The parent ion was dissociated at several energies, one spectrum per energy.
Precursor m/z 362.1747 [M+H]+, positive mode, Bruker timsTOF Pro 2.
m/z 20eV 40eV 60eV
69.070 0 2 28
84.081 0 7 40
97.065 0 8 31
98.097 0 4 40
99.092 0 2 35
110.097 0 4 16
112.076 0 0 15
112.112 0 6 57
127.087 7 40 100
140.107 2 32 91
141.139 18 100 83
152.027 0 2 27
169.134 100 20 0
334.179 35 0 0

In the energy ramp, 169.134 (C9H17N2O+) starts as the base peak and 127.087 (C6H11N2O+) ends as it.
1. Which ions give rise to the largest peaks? 334.179 C17H25ClN5+; 169.134 C9H17N2O+; 141.139 C8H17N2+; 140.107 C8H14NO+; 127.087 C6H11N2O+; 112.112 C7H14N+; 112.076 C6H10NO+; 110.097 C7H12N+
2. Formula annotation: C18H24ClN5O
3. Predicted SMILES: CCCC1(C)C(=O)NCCN1Cc1nnc(-c2ccc(Cl)cc2)n1C
